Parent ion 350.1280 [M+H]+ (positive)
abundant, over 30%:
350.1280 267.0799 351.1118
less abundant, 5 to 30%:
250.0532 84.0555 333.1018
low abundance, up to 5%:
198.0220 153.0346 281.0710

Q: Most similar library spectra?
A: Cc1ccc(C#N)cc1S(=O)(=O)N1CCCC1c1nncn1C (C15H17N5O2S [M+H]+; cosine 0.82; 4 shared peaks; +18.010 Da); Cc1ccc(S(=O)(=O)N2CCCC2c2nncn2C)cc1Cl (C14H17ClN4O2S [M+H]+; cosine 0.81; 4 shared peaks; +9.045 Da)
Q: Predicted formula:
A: C15H19N5O3S
Q: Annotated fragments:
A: 267.0799 C12H15N2O3S+, 250.0532 C12H12NO3S+, 84.0555 C3H6N3+
Q: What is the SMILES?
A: Cc1ccc(S(=O)(=O)N2CCCC2c2nncn2C)cc1C(N)=O
Q: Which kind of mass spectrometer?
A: Orbitrap ID-X
Q: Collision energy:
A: 20% (normalized)
